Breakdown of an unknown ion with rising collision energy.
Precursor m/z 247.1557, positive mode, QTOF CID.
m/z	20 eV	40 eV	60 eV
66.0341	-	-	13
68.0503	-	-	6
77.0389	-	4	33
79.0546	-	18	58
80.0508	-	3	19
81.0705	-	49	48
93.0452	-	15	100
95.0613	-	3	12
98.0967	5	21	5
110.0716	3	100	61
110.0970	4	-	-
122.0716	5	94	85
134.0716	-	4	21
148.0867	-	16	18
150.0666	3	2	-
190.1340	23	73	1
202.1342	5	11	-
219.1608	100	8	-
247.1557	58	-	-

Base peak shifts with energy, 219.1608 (C12H19N4+) first, then 93.0452 (C5H5N2+) at the top of the ramp.
Which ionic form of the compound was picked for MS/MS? [M+H]+. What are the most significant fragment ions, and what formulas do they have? 219.1608 C12H19N4+, 202.1342 C12H16N3+, 190.1340 C11H16N3+, 148.0867 C8H10N3+, 134.0716 C7H8N3+, 122.0716 C6H8N3+, 110.0716 C5H8N3+, 98.0967 C6H12N+. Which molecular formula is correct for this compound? C13H18N4O. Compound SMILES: Cc1ccnc(N2CC(=O)NC3CCCCC32)n1.
